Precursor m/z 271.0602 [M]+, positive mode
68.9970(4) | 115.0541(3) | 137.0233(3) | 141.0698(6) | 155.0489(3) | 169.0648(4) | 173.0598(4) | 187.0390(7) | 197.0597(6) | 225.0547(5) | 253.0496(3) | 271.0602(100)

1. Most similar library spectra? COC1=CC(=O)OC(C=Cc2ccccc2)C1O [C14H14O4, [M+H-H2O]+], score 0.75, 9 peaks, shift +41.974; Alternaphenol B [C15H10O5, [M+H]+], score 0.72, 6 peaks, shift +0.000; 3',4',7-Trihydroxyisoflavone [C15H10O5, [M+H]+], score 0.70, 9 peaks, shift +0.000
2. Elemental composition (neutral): C15H11O5+
3. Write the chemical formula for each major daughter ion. 225.0547 C14H9O3+
4. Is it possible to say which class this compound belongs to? Flavonoids
5. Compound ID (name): Luteolinidin
6. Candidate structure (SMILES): c1c(O)cc(O)c2ccc(-c3ccc(O)c(O)c3)[o+]c12
7. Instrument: Orbitrap ID-X
8. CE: NCE 20/60 merged
